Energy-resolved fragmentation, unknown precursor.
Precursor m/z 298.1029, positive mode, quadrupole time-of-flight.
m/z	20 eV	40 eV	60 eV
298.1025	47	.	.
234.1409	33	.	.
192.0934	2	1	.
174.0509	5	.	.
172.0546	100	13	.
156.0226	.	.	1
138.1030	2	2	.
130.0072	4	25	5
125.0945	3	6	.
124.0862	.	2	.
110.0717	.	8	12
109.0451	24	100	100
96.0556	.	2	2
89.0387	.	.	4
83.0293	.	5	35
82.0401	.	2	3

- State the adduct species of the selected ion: [M+H]+
- Assign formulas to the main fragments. 130.0072 C3H4N3OS+, 110.0717 C5H8N3+, 109.0451 C7H6F+
- What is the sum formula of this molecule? C13H16FN3O2S
- Report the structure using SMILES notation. CC(C)c1cc(NS(=O)(=O)Cc2cccc(F)c2)[nH]n1
